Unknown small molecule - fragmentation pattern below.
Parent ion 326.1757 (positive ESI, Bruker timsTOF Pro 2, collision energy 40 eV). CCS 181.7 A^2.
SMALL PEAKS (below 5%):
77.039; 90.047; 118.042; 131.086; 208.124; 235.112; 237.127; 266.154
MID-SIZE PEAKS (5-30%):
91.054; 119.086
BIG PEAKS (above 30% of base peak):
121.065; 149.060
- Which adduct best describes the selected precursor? [M+H]+
- What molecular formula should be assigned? C20H23NO3
- Proposed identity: methyl 4-[(N,2-dimethyl-2-phenylpropanamido)methyl]benzoate
- Annotation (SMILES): COC(=O)c1ccc(CN(C)C(=O)C(C)(C)c2ccccc2)cc1
